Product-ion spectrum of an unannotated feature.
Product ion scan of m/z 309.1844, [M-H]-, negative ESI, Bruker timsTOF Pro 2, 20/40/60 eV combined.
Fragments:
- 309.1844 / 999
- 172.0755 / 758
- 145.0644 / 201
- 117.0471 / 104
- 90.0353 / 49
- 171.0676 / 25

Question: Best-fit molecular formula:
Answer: C17H22N6
Question: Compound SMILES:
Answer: c1(-c2cccc(NCc3cn(C)nc3C(C)C)c2)n[nH]c(C)n1
Question: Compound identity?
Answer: 3-(5-methyl-1H-1,2,4-triazol-3-yl)-N-{[1-methyl-3-(propan-2-yl)-1H-pyrazol-4-yl]methyl}aniline
